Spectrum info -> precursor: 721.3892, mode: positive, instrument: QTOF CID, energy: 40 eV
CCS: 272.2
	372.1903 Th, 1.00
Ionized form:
[2M+Na]+
What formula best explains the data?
C18H27N3O4
MS2 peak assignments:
372.1903 C18H27N3NaO4+
